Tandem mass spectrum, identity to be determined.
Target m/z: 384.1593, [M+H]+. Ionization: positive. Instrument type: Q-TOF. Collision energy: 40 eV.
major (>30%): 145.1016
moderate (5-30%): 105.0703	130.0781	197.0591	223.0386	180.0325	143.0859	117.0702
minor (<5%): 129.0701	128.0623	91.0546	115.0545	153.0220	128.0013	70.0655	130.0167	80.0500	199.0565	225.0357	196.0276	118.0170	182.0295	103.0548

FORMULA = C20H22ClN5O
GROUPS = urea, benzene ring, pyrazole, pyrimidine, aryl chloride
NAME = N-(2-{3-chloropyrazolo[1,5-a]pyrimidin-6-yl}ethyl)-3-[(4-methylphenyl)methyl]azetidine-1-carboxamide
SMILES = Cc1ccc(CC2CN(C(=O)NCCc3cnc4c(Cl)cnn4c3)C2)cc1
